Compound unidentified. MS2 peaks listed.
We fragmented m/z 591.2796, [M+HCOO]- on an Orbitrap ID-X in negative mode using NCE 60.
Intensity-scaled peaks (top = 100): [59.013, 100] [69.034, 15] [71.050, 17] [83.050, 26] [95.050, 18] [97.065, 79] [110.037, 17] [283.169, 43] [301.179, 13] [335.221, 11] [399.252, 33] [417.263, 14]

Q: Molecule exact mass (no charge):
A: 546.2829
Q: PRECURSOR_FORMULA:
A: C31H43O11-
Q: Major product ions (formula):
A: 399.252 C25H35O4-; 283.169 C19H23O2-; 110.037 C6H6O2-; 97.065 C6H9O-; 95.050 C6H7O-; 83.050 C5H7O-; 71.050 C4H7O-; 59.013 C2H3O2-
Q: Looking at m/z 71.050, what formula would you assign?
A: C4H7O-
Q: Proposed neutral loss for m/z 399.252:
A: C6H8O7
Q: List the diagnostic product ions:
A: 59.013 = acetate or sugar cross-ring ion
Q: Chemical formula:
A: C30H42O9
Q: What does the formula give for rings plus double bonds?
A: 10
Q: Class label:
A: Lipids and lipid-like molecules > Prenol lipids > Triterpenoids
Q: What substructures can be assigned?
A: ester; lactone; alcohol; epoxide; steroid-type tetracycle
Q: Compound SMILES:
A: CC(=O)OC1CC(OC(C)=O)C2(C)C(CC(O)C3(C)C2CCC2(C)C(C4=CC(=O)OC4O)CC4OC423)C1(C)C
